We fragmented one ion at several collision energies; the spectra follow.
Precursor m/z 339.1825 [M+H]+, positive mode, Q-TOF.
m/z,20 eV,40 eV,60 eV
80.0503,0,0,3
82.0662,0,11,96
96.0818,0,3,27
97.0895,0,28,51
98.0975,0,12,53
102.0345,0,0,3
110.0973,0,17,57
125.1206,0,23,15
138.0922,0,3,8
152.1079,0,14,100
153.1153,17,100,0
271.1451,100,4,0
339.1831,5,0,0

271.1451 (C16H19N2O2+) is most intense at low collision energy but is overtaken by 152.1079 (C9H14NO+) at high collision energy.
Question: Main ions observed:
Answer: 271.1451 C16H19N2O2+, 152.1079 C9H14NO+, 125.1206 C8H15N+, 110.0973 C7H12N+, 98.0975 C6H12N+, 97.0895 C6H11N+, 96.0818 C6H10N+, 82.0662 C5H8N+
Question: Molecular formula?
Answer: C19H22N4O2
Question: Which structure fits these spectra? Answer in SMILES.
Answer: CC(Oc1cccc(C#N)c1)C(=O)N1CCCCC1Cn1cccn1
